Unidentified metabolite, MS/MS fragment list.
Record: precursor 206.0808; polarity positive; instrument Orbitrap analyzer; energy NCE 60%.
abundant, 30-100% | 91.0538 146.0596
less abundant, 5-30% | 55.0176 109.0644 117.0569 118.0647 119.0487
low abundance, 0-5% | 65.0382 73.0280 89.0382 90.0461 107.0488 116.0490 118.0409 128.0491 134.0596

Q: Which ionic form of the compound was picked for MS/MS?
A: [M+H]+
Q: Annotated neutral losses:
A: C2H4O2 (acetic acid) to 146.0596
Q: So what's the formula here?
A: C11H11NO3
Q: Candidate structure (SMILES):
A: O=C(O)CCN1Cc2ccccc2C1=O
